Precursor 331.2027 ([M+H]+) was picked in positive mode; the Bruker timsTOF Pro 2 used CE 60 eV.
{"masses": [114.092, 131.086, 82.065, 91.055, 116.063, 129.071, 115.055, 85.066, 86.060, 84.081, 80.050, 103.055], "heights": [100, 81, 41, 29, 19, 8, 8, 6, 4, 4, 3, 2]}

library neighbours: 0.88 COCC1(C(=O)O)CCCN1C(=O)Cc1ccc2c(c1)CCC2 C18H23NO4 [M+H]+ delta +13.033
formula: C19H26N2O3
fragments: 131.086 C10H11+; 129.071 C10H9+; 116.063 C9H8+; 115.055 C9H7+; 114.092 C6H12NO+; 91.055 C7H7+; 85.066 C5H9O+; 82.065 C5H8N+
groups: amide, methoxy, benzene ring, pyrrolidine
smiles: C1CCC(COC)(C(=O)NC)N1C(=O)Cc1ccc2c(c1)CCC2
